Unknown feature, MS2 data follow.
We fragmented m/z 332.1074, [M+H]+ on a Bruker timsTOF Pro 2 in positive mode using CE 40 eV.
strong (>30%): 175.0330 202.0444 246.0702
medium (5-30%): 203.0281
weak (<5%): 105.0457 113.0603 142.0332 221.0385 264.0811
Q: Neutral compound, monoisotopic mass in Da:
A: 331.0991
Q: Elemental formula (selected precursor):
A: C16H18N3O3S+
Q: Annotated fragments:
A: 246.0702 C12H12N3OS+, 221.0385 C10H9N2O2S+, 203.0281 C10H7N2OS+, 202.0444 C10H8N3S+, 175.0330 C9H7N2S+
Q: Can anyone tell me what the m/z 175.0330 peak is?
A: C9H7N2S+
Q: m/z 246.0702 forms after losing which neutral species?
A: C4H6O2
Q: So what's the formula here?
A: C16H17N3O3S
Q: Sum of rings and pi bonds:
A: 10
Q: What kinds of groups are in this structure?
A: ester; amide; pyridine; thiazole
Q: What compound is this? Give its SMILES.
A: O=C(Cc1csc(-c2ccccn2)n1)NCCOC(=O)C1CC1
